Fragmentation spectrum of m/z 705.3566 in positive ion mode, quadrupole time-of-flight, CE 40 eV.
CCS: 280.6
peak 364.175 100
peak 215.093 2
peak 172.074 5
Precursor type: [2M+Na]+. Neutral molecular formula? C18H23N5O2. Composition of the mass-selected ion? C36H46N10NaO4+. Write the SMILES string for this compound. O=C(Nc1ncn(C2CCCCC2)n1)NC1c2ccccc2CC1O.
